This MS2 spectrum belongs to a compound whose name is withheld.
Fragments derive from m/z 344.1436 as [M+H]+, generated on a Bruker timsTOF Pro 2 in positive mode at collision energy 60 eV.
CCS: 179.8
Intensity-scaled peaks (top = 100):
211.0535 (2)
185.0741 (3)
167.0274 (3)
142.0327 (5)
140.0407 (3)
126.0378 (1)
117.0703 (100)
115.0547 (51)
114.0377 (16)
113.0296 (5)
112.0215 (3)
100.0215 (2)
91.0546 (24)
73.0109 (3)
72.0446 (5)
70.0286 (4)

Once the [M+H]+ adduct is accounted for, M = 344.1436 - 1.0073 = 343.1363 Da.
Searched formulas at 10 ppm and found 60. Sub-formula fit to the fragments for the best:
C15H22FN3O3S -0.8 ppm, 100%
C16H26NO3PS -2.3 ppm, 99%
C18H21N3O2S +2.6 ppm, 100%
Rather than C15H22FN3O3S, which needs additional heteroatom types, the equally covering C18H21N3O2S is selected (+2.6 ppm, RDBE 10).
Proposed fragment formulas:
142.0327 C6H8NOS+, loss of C12H14N2O
117.0703 C9H9+, loss of C9H13N3O2S
115.0547 C9H7+, loss of C9H15N3O2S
114.0377 C5H8NS+, loss of C13H14N2O2
113.0296 C5H7NS+, loss of C13H15N2O2
91.0546 C7H7+, loss of C11H15N3O2S; benzyl/tropylium
72.0446 C3H6NO+, loss of C15H16N2OS
70.0286 C3H4NO+, loss of C15H18N2OS
Hit: N-(2,3-dihydro-1H-inden-1-yl)-2-(4-methyl-1,3-thiazol-2-yl)morpholine-4-carboxamide, C18H21N3O2S, c1(C)csc(C2CN(C(=O)NC3CCc4ccccc43)CCO2)n1
